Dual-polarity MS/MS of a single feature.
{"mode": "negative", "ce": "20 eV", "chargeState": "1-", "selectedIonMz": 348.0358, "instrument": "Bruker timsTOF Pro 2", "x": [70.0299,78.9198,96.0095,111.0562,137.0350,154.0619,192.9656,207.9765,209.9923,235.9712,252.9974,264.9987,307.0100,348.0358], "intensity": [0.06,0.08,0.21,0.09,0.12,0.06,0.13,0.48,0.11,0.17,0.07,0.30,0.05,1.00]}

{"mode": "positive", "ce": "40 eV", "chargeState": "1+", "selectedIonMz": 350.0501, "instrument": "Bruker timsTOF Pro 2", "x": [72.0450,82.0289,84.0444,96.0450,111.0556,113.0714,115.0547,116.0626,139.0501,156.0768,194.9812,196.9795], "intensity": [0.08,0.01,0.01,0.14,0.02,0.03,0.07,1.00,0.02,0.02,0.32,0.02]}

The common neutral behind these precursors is 349.0431 from 348.0358 as [M-H]-; 349.0428 from 350.0501 as [M+H]+.
Q: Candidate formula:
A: C15H16BrN3O2
Q: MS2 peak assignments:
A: from the [M-H]- precursor, 264.9987 C11H10BrN2O-; 235.9712 C10H7BrNO-; 207.9765 C9H7BrN-; 192.9656 C9H6Br-; 137.0350 C6H5N2O2-
Q: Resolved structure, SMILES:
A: Cc1cc(CNC(=O)NC2CCc3c(Br)cccc32)on1
